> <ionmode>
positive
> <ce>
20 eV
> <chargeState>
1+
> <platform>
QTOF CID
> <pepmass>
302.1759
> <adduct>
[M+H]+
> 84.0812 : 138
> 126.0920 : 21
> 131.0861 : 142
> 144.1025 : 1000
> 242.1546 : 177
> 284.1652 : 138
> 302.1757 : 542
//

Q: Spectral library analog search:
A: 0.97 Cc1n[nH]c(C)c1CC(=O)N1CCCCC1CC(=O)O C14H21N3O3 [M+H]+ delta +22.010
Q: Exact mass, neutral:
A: 301.1678
Q: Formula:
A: C18H23NO3
Q: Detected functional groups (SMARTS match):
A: carboxylic acid, amide, benzene ring, piperidine
Q: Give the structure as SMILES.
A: O=C(O)CC1CCCCN1C(=O)Cc1ccc2c(c1)CCC2
Q: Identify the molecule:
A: 2-{1-[2-(2,3-dihydro-1H-inden-5-yl)acetyl]piperidin-2-yl}acetic acid
